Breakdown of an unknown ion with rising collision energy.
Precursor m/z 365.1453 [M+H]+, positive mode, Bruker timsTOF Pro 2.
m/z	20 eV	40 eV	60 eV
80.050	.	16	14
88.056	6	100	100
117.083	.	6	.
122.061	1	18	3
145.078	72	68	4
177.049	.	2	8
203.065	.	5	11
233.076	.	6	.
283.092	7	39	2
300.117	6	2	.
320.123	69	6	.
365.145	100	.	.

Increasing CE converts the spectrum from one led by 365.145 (C17H22FN4O2S+) to one led by 88.056 (C4H7FN+).
Key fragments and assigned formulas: 320.123 C16H19FN3OS+, 145.078 C6H10FN2O+, 122.061 C7H8NO+, 88.056 C4H7FN+, 80.050 C5H6N+. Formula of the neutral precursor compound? C17H21FN4O2S. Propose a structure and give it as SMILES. N#Cc1c(NC(=O)CCN2CC(F)CC2C(N)=O)sc2c1CCCC2.
